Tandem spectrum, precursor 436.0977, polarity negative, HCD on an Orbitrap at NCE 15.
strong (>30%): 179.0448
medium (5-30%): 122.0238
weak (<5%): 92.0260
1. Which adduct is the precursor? [M+HCOO]-
2. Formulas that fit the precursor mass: C21H17N3O3S (+1.1 ppm), C14H27Cl2NO5S (+2.0 ppm), C12H20ClF6NO4 (+2.5 ppm), C19H19FNO5P (+2.6 ppm), C15H20Cl2FN5O2 (+4.3 ppm); 77 CHNOPSFCl formulas within 5 ppm
3. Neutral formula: C21H17N3O3S
4. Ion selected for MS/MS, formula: C22H18N3O5S-
5. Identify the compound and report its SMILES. CN(C(=O)c1ccccc1[N+](=O)[O-])C(c1cccs1)c1c[nH]c2ccccc12
